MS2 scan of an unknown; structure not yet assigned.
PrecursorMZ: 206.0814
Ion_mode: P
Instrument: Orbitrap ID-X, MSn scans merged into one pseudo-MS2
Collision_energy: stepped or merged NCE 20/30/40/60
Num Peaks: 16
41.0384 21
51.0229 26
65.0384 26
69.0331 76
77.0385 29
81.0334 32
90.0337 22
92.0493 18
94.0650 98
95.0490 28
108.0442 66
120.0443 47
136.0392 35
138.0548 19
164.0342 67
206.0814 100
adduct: [M+H]+
neutral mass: 205.0739
precursor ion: C11H12NO3+
fragments: 164.0342 C8H6NO3+, 136.0392 C7H6NO2+, 120.0443 C7H6NO+, 108.0442 C6H6NO+, 95.0490 C6H7O+, 94.0650 C6H8N+, 77.0385 C6H5+, 69.0331 C4H5O+
diagnostic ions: 77.0385 = phenyl
formula: C11H11NO3
groups: carboxylic acid; amide; benzene ring
smiles: O=C(O)c1ccc(NC(=O)C2CC2)cc1
